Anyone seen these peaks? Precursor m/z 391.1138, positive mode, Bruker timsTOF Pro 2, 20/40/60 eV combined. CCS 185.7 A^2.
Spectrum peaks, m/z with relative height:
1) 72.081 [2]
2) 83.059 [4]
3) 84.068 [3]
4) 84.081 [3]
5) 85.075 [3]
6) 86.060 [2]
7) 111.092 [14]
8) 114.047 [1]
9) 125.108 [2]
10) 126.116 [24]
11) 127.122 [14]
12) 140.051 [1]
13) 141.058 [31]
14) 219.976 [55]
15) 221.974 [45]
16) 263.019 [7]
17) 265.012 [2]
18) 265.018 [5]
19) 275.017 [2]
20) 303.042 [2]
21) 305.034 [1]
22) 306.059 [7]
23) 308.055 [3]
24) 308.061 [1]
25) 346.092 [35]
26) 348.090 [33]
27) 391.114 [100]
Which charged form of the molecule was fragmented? [M+H]+. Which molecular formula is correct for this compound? C18H23BrN4O. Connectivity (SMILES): CC(C)(C(N)=O)N1CCN(Cc2cc(Br)cc3cccnc23)CC1.
